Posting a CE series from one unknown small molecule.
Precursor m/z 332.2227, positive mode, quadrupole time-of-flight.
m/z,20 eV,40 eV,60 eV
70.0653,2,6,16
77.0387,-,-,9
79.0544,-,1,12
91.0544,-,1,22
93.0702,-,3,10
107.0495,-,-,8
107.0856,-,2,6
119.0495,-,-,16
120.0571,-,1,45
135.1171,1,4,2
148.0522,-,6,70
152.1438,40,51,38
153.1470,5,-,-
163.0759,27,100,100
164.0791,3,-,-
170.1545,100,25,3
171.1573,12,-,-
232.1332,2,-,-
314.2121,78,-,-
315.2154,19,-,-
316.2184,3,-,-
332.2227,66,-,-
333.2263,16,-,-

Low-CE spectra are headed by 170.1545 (C10H20NO+); high-CE spectra are headed by 163.0759 (C10H11O2+).
Q: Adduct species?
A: [M+H]+
Q: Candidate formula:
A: C20H29NO3
Q: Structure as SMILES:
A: c1(C(=O)N2CCCC2C2CCCCC2O)ccc(C(C)C)cc1O
